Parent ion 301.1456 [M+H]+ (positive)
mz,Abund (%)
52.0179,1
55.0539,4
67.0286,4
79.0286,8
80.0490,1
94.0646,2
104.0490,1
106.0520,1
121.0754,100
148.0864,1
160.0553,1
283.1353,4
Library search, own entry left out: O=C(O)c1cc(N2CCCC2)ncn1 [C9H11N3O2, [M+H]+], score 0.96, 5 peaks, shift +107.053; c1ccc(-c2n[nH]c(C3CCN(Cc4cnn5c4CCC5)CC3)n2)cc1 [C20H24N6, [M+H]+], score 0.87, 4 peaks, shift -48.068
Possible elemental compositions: C12H22F2O6 (-0.4 ppm), C16H17FN4O (-1.1 ppm), C13H23F3O2S (+4.1 ppm); 19 CHNOPSFCl formulas within 5 ppm
Which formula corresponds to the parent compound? C16H17FN4O
Q: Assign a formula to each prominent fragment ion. 283.1353 C16H16FN4+; 79.0286 C4H3N2+; 55.0539 C4H7+
What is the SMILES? Cc1ccc(NC(=O)c2cc(N3CCCC3)ncn2)cc1F
Instrument: Orbitrap ID-X
Energy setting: NCE 60
